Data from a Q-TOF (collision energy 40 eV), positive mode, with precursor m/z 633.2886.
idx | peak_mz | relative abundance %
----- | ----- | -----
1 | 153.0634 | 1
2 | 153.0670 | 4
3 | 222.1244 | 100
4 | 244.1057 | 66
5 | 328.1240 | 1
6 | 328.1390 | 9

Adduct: [2M+Na]+
Formula: C14H19N5O3
Fragments: 328.1390 C14H19N5NaO3+; 244.1057 C11H15N3NaO2+; 222.1244 C11H16N3O2+
Smiles: Cc1nc(C2CCCN2Cc2cc(=O)n(C)c(=O)n2C)no1
